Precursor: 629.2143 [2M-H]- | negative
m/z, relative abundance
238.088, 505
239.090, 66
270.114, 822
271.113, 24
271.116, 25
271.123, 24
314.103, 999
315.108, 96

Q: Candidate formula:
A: C17H17NO5
Q: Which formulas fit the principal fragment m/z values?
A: 314.103 C17H16NO5-; 270.114 C16H16NO3-; 238.088 C15H12NO2-
Q: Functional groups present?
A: carboxylic acid; amide; methoxy; benzene ring
Q: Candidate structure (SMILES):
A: COc1ccc(C(=O)Nc2cccc(CC(=O)O)c2)c(OC)c1
Q: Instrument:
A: Bruker timsTOF Pro 2
Q: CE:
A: 20 eV
Q: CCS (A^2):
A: 233.7
